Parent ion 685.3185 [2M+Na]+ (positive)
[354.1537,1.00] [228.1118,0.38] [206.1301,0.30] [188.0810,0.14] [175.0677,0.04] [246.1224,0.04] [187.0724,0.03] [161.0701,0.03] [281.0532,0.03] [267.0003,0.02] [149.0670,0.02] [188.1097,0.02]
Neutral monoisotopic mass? 331.1644
Suggest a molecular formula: C16H21N5O3
Identify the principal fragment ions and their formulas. 354.1537 C16H21N5NaO3+, 228.1118 C11H15N3NaO+, 206.1301 C11H16N3O+
Top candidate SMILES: CCC(C(=O)Nc1cc(C)on1)N1CCc2nn(C)c(=O)cc2C1
Instrument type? Bruker timsTOF Pro 2
Which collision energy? 60 eV
Collision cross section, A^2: 242.1
